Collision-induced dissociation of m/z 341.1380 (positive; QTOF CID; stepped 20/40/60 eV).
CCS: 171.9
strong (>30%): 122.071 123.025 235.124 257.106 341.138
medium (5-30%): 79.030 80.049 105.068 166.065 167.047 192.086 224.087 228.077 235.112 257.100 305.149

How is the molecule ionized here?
[M+Na]+
What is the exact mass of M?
318.1492
Annotated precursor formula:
C16H19FN4NaO2+
Major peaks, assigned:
257.106 C13H15FN2NaO+, 235.124 C13H16FN2O+, 122.071 C6H8N3+
What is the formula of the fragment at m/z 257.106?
C13H15FN2NaO+
Product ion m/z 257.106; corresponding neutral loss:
C3H4N2O
Elemental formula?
C16H19FN4O2
Degree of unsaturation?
9
Which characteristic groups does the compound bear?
amide, tertiary amine, benzene ring, piperazine, aryl fluoride
Which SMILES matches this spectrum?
Cc1noc(C(C)N2CCN(C(=O)c3ccccc3F)CC2)n1
